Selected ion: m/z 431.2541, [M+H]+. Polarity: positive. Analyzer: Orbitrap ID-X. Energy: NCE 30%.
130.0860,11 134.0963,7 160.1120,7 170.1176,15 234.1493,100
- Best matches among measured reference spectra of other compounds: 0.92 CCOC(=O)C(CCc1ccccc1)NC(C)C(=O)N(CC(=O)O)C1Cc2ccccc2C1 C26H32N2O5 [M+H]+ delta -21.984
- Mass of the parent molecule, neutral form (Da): 430.2468
- Which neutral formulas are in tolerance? C24H34N2O5 (+0.1 ppm), C15H36FN6O5P (-0.1 ppm), C15H36F2N8S2 (-1.0 ppm), C14H36Cl2N10O (+4.1 ppm); 43 CHNOPSFCl formulas within 5 ppm
- Formula: C24H34N2O5
- Canonical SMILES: c1cccc(CCC(NC(C)C(=O)N2C(C(=O)O)CC3CCCCC32)C(=O)OCC)c1
- Known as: trandolapril
